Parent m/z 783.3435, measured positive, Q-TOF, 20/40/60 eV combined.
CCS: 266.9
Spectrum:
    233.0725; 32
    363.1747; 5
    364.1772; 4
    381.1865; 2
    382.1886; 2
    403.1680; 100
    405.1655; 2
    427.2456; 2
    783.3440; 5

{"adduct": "[2M+Na]+", "formula": "C19H28N2O4S", "precursor_ion": "C38H56N4NaO8S2+"}
